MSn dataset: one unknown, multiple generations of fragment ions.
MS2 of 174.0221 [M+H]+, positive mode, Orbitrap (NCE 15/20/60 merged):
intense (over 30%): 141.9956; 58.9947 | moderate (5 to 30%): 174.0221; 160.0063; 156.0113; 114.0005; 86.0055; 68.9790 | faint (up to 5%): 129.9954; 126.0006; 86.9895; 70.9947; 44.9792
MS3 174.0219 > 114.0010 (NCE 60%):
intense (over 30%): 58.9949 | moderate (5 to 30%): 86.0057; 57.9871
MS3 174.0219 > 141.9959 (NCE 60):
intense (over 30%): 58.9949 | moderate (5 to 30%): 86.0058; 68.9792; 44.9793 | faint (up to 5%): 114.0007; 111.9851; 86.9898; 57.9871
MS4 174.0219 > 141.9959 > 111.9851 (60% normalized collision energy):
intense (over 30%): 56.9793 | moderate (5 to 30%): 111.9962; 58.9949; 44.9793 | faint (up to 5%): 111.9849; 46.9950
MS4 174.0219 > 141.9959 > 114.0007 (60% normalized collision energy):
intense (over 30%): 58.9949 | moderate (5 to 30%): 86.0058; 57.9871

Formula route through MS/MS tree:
C6H8NO3S+ -(C2H4O2)-> C4H4NOS+
C6H8NO3S+ -(CH4O)-> C5H4NO2S+ -(CH2O)-> C4H2NOS+
C6H8NO3S+ -(CH4O)-> C5H4NO2S+ -(CO)-> C4H4NOS+
Give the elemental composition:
C6H7NO3S
Write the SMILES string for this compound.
COCc1ncsc1C(=O)O
Substance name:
4-(methoxymethyl)-1,3-thiazole-5-carboxylic acid
